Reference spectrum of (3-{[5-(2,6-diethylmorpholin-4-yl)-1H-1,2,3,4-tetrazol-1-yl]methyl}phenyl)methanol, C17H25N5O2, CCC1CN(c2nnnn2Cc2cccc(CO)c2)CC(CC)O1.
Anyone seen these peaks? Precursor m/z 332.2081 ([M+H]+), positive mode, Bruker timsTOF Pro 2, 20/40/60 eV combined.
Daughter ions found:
121.0654	100	C8H9O+
332.2085	20	C17H26N5O2+
77.0388	19	C6H5+
91.0547	14	C7H7+
103.0549	4	C8H7+
314.1978	3	C17H24N5O+
260.1510	3	C13H18N5O+
93.0704	2	C7H9+
278.1614	2	C13H20N5O2+
Collision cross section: 177.0
